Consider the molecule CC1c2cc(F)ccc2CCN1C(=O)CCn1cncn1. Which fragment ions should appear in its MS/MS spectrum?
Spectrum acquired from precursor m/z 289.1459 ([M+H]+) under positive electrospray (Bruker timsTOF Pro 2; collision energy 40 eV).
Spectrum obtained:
109.0452  27 C7H6F+; 129.0704  6 C10H9+; 134.0530  5 C9H7F+; 147.0609  6 C10H8F+; 149.0767  100 C10H10F+; 164.0875  4 C10H11FN+; 176.0874  4 C11H11FN+; 220.1136  18 C13H15FNO+
